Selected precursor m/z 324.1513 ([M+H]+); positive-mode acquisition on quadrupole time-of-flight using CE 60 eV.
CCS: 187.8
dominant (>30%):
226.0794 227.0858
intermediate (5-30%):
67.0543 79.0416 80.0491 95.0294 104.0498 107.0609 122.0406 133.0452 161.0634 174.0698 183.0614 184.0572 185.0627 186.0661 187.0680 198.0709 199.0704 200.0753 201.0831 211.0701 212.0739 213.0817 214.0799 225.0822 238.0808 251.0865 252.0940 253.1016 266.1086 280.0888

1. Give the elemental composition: C19H18FN3O
2. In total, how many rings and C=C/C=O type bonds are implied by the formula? 12
3. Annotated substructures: amide; benzene ring; aryl fluoride; alkyne
4. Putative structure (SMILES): CC(C)C#CC(=O)N1CCc2nnc(-c3cccc(F)c3)cc2C1
